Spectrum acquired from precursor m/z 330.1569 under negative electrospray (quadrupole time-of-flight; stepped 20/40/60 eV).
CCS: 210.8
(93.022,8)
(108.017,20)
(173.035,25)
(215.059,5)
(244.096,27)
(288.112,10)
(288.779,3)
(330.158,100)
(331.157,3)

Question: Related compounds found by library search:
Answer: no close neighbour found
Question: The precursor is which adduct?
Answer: [M-H]-
Question: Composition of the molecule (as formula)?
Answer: C16H21N5O3
Question: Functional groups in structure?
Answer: amide; pyridine; pyrazole
Question: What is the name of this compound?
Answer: N-{1-[(dimethylcarbamoyl)methyl]-1H-pyrazol-4-yl}-6-(propan-2-yloxy)pyridine-3-carboxamide
Question: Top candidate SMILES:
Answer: CC(C)Oc1ccc(C(=O)Nc2cnn(CC(=O)N(C)C)c2)cn1
